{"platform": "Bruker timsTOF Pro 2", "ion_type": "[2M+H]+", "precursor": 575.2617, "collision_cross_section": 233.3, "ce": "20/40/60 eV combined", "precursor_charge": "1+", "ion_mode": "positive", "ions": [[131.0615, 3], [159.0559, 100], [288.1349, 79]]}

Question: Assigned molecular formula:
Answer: C15H17N3O3
Question: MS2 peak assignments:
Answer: 288.1349 C15H18N3O3+; 159.0559 C9H7N2O+
Question: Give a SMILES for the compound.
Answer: Cn1cnc2cc(C(=O)OCC(=O)N3CCCC3)ccc21
